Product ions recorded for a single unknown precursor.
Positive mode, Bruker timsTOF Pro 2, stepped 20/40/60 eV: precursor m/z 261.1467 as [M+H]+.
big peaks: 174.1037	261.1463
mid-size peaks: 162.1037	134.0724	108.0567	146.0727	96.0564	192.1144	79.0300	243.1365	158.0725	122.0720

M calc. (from [M+H]+): 261.1467 - 1.0073 = 260.1394 Da
10 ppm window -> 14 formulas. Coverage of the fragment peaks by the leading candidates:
C9H17FN6O2 -1.1 ppm, 64%
C10H21N4O2P -3.0 ppm, 20%
C12H16N6O +3.3 ppm, 100%
C11H20N2O5 +8.5 ppm, 76%
Record: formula C12H16N6O; mass accuracy +3.3 ppm; RDBE 8; chosen by fragment support.
Fragment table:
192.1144 C10H14N3O+, loss of C2H3N3
174.1037 C10H12N3+, loss of C2H5N3O
162.1037 C9H12N3+, loss of C3H5N3O
146.0727 C8H8N3+, loss of C4H9N3O
134.0724 C7H8N3+, loss of C5H9N3O
108.0567 C5H6N3+, loss of C7H11N3O
96.0564 C4H6N3+, loss of C8H11N3O
Annotation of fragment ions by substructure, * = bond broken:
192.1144 *CC1(O)CCCN(c2ncccn2)C1
174.1037 *CC1(*)CCCN(c2ncccn2)C1
162.1037 *C1(*)CCCN(c2ncccn2)C1
146.0727 *CCCN(C*)c1ncccn1
Our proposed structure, n1nccn1CC1(O)CCCN(c2ncccn2)C1, matches the formula C12H16N6O.
